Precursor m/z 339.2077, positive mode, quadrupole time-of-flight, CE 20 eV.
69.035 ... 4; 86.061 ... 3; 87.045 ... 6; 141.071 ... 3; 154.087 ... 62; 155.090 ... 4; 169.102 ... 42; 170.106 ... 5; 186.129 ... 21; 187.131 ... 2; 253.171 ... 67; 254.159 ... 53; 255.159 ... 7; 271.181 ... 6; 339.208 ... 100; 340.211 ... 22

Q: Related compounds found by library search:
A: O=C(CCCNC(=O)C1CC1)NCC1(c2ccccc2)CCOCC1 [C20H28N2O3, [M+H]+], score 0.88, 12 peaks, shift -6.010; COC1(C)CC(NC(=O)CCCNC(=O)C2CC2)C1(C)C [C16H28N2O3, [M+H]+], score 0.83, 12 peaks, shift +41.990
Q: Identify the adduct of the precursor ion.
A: [M+H]+
Q: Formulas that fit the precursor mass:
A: C20H31ClO2 (-2.5 ppm), C21H26N2O2 (+2.9 ppm), C13H31ClN6S (-4.5 ppm), C16H32FO4P (-5.3 ppm), C17H32ClFO3 (-5.8 ppm); 29 CHNOPSFCl formulas within 10 ppm
Q: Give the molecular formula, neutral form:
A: C21H26N2O2
Q: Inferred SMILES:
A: CC(Cc1ccc2ccccc2c1)NC(=O)CCCNC(=O)C1CC1
